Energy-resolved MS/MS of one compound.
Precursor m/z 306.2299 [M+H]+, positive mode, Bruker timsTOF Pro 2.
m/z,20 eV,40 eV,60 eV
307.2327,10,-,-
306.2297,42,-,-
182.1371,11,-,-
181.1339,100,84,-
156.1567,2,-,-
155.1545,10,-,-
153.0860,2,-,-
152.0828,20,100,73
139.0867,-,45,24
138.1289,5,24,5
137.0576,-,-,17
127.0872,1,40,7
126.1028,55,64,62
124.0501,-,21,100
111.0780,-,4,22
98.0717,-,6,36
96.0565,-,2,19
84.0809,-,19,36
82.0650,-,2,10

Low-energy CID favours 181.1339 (C10H17N2O+), whereas high-energy CID favours 124.0501 (C5H6N3O+).
Formula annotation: C16H27N5O. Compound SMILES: CCc1cc(NC(=O)NC2CCN(CC3CC3)CC2)n(C)n1.
